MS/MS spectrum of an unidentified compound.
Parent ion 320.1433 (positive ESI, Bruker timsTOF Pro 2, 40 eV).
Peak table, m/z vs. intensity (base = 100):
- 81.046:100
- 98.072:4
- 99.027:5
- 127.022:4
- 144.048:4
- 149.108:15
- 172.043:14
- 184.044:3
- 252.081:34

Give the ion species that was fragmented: [M+H]+
What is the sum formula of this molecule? C16H21N3O2S
Exam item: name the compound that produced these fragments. 7-[(1-cyclopentyl-1H-pyrazol-3-yl)methyl]-2-thia-7-azaspiro[4.4]nonane-6,8-dione
Structure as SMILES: O=C1CC2(CCSC2)C(=O)N1Cc1ccn(C2CCCC2)n1
